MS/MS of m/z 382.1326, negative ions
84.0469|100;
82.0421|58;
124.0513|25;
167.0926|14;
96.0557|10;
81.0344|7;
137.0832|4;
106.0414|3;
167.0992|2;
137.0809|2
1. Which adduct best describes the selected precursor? [M+HCOO]-
2. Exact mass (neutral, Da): 337.1350
3. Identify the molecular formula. C15H17F2N5O2
4. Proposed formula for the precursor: C16H18F2N5O4-
5. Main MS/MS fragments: 167.0926 C7H11N4O-, 124.0513 C5H6N3O-, 84.0469 C4H6NO-
6. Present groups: urea; benzene ring; morpholine; aryl fluoride
7. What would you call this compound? N-[(3,4-difluorophenyl)methyl]-2-(4-methyl-4H-1,2,4-triazol-3-yl)morpholine-4-carboxamide
8. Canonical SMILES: Cn1cnnc1C1CN(C(=O)NCc2ccc(F)c(F)c2)CCO1
9. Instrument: Bruker timsTOF Pro 2
10. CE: 40 eV
11. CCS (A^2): 185.2
